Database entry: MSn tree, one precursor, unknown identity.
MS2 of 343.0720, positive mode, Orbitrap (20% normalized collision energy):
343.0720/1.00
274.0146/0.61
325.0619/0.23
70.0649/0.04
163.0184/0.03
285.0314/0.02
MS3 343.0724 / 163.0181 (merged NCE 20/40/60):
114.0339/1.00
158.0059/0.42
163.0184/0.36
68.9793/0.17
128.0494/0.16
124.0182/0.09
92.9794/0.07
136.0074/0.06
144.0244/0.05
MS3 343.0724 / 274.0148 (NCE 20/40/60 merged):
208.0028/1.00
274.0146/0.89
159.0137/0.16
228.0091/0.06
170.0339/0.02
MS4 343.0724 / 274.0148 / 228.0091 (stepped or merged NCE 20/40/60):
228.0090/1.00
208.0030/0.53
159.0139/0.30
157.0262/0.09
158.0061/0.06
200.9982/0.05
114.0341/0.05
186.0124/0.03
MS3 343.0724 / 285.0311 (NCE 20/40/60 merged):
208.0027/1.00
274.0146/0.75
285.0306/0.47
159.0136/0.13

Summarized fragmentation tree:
C15H14F3N2O2S+, minus C3H6O gives C12H8F3N2OS+
Which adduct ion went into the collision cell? [M+H]+. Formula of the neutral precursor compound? C15H13F3N2O2S. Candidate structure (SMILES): CC1(O)CN(C(=O)c2nc(-c3cccc(C(F)(F)F)c3)cs2)C1.
